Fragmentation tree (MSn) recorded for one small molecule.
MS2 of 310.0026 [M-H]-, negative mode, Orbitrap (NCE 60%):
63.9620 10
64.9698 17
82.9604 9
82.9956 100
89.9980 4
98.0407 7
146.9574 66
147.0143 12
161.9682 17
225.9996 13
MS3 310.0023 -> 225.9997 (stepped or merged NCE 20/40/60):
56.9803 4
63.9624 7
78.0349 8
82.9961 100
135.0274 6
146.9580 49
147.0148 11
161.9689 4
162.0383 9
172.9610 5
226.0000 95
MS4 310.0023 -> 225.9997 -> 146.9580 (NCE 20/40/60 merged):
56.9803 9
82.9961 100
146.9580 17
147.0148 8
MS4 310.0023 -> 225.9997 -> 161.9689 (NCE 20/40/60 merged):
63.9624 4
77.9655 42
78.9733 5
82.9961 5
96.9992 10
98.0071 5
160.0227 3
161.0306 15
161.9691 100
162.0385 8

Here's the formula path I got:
C10H10F2NO4S2- -(CH2F2O2)-> C9H8NO2S2- -(C5H5N)-> C4H3O2S2-
C10H10F2NO4S2- -(CH2F2O2)-> C9H8NO2S2- -(C5H4)-> C4H4NO2S2-
Identify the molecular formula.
C10H11F2NO4S2
Translate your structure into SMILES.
O=C(O)C1CN(S(=O)(=O)c2ccsc2)CCC1(F)F
